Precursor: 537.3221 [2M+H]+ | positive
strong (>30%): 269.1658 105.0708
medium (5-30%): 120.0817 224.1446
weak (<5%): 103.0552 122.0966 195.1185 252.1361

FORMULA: C17H20N2O
DIAGNOSTIC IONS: 120.0817 = phenylalanine immonium
SMILES: Cc1ccc(CNC(=O)C(N)Cc2ccccc2)cc1
NAME: (2S)-2-amino-N-[(4-methylphenyl)methyl]-3-phenylpropanamide
INSTRUMENT: Bruker timsTOF Pro 2
COLLISION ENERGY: 20/40/60 eV combined
CCS: 230.0
